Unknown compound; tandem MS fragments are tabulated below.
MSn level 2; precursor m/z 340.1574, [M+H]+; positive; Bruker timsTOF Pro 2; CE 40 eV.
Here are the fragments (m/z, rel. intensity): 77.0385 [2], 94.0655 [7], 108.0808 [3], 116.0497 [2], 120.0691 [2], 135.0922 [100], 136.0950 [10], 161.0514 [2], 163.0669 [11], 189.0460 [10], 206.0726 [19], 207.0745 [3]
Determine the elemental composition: C18H18FN5O. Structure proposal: Cn1ncc2c1CCCC2NC(=O)c1ccc(-n2cccn2)c(F)c1. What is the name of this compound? 3-fluoro-N-(1-methyl-4,5,6,7-tetrahydro-1H-indazol-4-yl)-4-(1H-pyrazol-1-yl)benzamide.
